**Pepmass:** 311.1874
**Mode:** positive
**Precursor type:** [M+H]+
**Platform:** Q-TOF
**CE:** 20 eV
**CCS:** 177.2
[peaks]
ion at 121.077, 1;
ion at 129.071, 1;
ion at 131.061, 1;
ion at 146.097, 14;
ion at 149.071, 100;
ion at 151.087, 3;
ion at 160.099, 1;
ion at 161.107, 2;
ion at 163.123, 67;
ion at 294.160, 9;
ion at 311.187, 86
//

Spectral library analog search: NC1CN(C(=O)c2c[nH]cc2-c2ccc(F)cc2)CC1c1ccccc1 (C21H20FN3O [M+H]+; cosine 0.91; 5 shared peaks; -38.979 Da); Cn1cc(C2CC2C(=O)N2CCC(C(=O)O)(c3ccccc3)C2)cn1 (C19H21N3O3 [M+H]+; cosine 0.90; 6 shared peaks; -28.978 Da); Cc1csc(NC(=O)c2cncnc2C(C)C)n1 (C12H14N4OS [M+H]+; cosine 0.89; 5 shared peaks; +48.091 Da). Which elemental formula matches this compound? C18H22N4O. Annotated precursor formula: C18H23N4O+. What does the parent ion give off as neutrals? H3N (ammonia) to 294.160. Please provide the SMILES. CC(C)c1ncncc1C(=O)N1CC(N)C(c2ccccc2)C1.
